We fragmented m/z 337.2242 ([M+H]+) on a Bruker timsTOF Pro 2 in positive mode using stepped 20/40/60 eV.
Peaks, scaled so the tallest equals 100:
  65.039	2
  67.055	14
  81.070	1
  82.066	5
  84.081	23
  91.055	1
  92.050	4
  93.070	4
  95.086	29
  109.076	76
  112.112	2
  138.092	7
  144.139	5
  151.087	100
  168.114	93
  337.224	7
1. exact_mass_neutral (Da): 336.2161
2. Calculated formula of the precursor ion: C17H29N4O3+
3. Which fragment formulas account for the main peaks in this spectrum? 168.114 C8H14N3O+, 151.087 C8H11N2O+, 144.139 C8H18NO+, 138.092 C8H12NO+, 109.076 C6H9N2+, 95.086 C7H11+, 84.081 C5H10N+, 67.055 C5H7+
4. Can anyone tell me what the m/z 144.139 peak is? C8H18NO+
5. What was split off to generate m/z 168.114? C9H15NO2
6. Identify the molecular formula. C17H28N4O3
7. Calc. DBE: 6
8. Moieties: methoxy; urea
9. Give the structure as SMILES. COCCC1(CNC(=O)NC2(c3noc(C)n3)CCCC2)CCC1
